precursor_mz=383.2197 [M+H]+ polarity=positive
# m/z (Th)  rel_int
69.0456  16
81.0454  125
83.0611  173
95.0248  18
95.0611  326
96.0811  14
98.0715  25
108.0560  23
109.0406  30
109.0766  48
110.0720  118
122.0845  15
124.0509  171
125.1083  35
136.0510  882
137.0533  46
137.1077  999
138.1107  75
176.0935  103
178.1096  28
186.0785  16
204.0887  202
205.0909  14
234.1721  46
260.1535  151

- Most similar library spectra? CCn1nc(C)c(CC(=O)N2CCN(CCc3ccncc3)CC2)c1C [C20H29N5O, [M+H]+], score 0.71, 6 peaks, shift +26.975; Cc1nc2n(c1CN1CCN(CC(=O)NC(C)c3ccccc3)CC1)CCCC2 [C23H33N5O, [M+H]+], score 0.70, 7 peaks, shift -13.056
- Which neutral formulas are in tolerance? C20H26N6O2 (+1.8 ppm), C17H32F2N2O3S (+5.9 ppm), C17H27F5N4 (-8.3 ppm); 55 CHNOPSFCl formulas within 10 ppm
- Neutral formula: C20H26N6O2
- What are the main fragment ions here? 137.1077 C8H13N2+; 136.0510 C6H6N3O+; 95.0611 C5H7N2+
- functional_groups: amide, methoxy, benzene ring, pyrazole
- SMILES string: COc1ccccc1NC(=O)c1c(C)n[nH]c1NCc1ccnn1CC(C)C
- Instrument: Bruker timsTOF Pro 2
- Which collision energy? 40 eV
- CCS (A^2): 200.2
